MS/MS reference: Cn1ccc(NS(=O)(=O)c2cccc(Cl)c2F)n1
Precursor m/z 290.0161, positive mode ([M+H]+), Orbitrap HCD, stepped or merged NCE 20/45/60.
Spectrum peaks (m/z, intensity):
+++ (30-100%):
96.0553 [C4H6N3+], 97.0631 [C4H7N3+], 290.0165 [C10H10ClFN3O2S+]
++ (5-30%):
54.0336, 69.0444 [C3H5N2+], 211.9806, 224.0384
+ (0-5%):
42.0337, 167.9908
